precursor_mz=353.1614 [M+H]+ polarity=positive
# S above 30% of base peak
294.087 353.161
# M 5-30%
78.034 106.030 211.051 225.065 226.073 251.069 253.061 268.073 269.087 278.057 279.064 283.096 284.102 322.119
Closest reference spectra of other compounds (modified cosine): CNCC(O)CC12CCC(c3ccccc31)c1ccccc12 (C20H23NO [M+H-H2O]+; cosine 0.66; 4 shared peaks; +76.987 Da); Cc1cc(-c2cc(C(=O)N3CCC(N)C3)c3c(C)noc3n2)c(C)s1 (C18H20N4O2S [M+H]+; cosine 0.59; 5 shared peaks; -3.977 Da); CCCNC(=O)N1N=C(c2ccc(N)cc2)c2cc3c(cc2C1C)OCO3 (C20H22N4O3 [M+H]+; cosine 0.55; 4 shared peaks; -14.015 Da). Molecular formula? C19H20N4O3. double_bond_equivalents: 12. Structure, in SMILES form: COc1ccccc1-c1cc(C(=O)N2CCC(N)C2)c2c(C)noc2n1. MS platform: Bruker timsTOF Pro 2. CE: stepped 20/40/60 eV. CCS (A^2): 185.6.
